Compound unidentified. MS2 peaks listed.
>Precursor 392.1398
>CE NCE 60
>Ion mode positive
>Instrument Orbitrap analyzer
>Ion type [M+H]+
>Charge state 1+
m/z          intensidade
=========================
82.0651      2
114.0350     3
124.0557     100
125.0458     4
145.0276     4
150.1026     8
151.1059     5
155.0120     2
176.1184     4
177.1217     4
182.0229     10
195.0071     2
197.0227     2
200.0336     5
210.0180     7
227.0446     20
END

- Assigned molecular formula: C17H19ClFN7O
- Resolved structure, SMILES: CC(C)Oc1cc(Nc2nc(NC(C)c3ccc(F)cn3)ncc2Cl)[nH]n1
- So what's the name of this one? AZ-23
